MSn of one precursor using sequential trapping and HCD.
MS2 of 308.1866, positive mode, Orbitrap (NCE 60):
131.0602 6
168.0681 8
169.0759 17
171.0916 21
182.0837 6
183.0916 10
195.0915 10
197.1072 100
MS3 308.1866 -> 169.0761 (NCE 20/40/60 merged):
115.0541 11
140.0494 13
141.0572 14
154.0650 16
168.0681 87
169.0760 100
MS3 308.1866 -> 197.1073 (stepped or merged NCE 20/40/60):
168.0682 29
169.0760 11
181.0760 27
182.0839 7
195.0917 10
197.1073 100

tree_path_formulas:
C18H22N5+ -(C7H13N3)-> C11H9N2+
C18H22N5+ -(C5H9N3)-> C13H13N2+
What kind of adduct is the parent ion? [M+H]+. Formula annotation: C18H21N5. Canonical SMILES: c1cnc2nc(C3CCN(CCn4cccn4)CC3)ccc2c1.
